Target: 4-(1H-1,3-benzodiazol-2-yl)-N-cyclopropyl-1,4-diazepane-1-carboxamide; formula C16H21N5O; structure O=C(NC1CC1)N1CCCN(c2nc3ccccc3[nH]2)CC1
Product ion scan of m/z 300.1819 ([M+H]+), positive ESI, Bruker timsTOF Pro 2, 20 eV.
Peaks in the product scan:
Peak m/z	83.0605	215.0932	217.1455	221.1290	243.1245	300.1828
Rel. Int.	25	4	86	34	39	100
ann	C4H7N2+	C11H11N4O+	C12H17N4+	-	C13H15N4O+	C16H22N5O+
